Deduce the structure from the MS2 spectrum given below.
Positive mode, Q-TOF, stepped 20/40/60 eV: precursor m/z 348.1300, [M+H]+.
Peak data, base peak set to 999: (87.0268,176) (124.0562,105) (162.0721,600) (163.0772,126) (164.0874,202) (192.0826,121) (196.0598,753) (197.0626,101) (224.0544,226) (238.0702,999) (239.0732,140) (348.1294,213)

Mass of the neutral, [M+H]+ basis: 348.1300 - 1.0073 = 347.1227 Da
69 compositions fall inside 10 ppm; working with C16H18FN5OS (+3.2 ppm; RDBE 10).
The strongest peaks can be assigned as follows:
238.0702 C12H13FNOS+, loss of C4H6N4
224.0544 C11H11FNOS+, loss of C5H8N4
196.0598 C10H11FNS+, loss of C6H8N4O
164.0874 C10H11FN+, loss of C6H8N4OS
162.0721 C10H9FN+, loss of C6H10N4OS
Interpreted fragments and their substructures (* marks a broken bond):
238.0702 *CSC1CCCN(c2cccc(F)c2)C1=O
224.0544 *SC1CCCN(c2cccc(F)c2)C1=O
Identified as O=C1C(SCc2nnnn2C2CC2)CCCN1c1cccc(F)c1 (molecular formula C16H18FN5OS).
Note: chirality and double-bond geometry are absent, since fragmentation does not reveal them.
